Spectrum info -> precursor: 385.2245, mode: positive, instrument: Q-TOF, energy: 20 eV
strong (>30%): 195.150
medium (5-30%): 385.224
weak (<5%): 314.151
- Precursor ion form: [M+H]+
- What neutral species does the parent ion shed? C4H9N (pyrrolidine) to 314.151
- Composition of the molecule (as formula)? C21H28N4O3
- Exam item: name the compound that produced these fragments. 1-{[3-(3-methoxy-4-methylphenyl)-1,2,4-oxadiazol-5-yl]methyl}-4-(pyrrolidine-1-carbonyl)piperidine
- Structure, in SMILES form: COc1cc(-c2noc(CN3CCC(C(=O)N4CCCC4)CC3)n2)ccc1C
